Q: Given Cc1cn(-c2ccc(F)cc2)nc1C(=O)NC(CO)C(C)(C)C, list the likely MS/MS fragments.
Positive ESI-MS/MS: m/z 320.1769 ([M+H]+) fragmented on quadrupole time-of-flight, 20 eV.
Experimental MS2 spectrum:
203.0624 999 C11H8FN2O+ | 320.1775 903 C17H23FN3O2+ | 302.1668 351 C17H21FN3O+ | 220.0880 134 C11H11FN3O+ | 100.1129 110 C6H14N+ |
202.0777 89 C11H9FN3+ | 134.0695 25
Collision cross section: 179.0
